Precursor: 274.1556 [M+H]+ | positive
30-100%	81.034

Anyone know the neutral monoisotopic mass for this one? 273.1477
What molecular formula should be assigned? C15H19N3O2
Enter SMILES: Cc1cc(C(=O)N(Cc2ccco2)C2CCCC2)[nH]n1
Name: N-cyclopentyl-N-[(furan-2-yl)methyl]-3-methyl-1H-pyrazole-5-carboxamide
Instrument: Bruker timsTOF Pro 2
CE: 60 eV
CCS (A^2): 169.6
